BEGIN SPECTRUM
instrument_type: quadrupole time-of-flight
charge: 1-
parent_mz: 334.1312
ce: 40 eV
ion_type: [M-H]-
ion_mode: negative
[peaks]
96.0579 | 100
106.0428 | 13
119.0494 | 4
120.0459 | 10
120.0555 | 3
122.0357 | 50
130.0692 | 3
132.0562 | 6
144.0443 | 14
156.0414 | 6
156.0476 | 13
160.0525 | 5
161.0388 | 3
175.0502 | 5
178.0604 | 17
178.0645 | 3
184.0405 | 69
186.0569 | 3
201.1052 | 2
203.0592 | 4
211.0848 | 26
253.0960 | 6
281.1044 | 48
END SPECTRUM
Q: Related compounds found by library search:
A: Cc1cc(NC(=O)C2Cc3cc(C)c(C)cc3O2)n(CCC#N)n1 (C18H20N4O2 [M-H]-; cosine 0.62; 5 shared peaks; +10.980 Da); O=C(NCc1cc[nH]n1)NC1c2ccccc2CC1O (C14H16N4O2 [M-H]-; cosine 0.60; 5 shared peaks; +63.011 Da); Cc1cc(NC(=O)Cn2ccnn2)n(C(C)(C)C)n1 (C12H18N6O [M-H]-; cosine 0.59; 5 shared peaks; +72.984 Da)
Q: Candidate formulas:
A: C18H17N5O2 (+0.8 ppm), C10H18F5N5O2 (+1.2 ppm), C15H18FN5O3 (-2.7 ppm), C14H23ClFN3O3 (-8.1 ppm), C15H21N5O2S (-9.3 ppm); 48 CHNOPSFCl formulas within 10 ppm
Q: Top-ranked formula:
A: C18H17N5O2
Q: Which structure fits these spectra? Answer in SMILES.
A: Cc1cc(NC(=O)Cc2coc(-c3ccccc3)n2)n(CCC#N)n1
